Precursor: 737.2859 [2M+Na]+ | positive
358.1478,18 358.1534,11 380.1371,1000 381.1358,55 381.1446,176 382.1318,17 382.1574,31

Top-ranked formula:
C19H20FN3O3
Which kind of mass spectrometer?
Bruker timsTOF Pro 2
CE:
stepped 20/40/60 eV
Collision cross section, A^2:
259.6
